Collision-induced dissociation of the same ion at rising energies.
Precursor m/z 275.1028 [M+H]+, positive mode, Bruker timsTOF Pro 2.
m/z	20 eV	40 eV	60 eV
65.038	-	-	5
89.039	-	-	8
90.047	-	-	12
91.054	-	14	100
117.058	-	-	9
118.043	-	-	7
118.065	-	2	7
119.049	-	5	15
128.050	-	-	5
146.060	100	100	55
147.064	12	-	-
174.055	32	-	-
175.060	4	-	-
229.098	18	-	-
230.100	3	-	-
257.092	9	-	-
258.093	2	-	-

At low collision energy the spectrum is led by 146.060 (C9H8NO+); at high energy, 91.054 (C7H7+) takes over.
1. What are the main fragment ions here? 229.098 C13H13N2O2+; 174.055 C10H8NO2+; 146.060 C9H8NO+; 119.049 C8H7O+; 91.054 C7H7+; 90.047 C7H6+
2. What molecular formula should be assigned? C14H14N2O4
3. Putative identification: 1-[2-(1-oxo-2,3-dihydro-1H-isoindol-2-yl)acetamido]cyclopropane-1-carboxylic acid
4. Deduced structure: O=C(CN1Cc2ccccc2C1=O)NC1(C(=O)O)CC1
